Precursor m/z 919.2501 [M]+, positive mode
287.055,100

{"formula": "C42H47O23+", "precursor_ion": "C42H47O23+", "class": "Flavonoid glycosides", "np_class": "Shikimates and Phenylpropanoids / Flavonoids / Anthocyanidins", "smiles": "COc1cc(C=CC(=O)OCC2OC(OCC3OC(Oc4cc5c(O)cc(O)cc5[o+]c4-c4ccc(O)c(O)c4)C(OC4OCC(O)C(O)C4O)C(O)C3O)C(O)C(O)C2O)ccc1O", "name": "Cyanidin 3-xylosyl(feruloylglucosyl)galactoside", "main_genus": "Daucus", "instrument": "Orbitrap ID-X", "collision_energy": "NCE 30"}
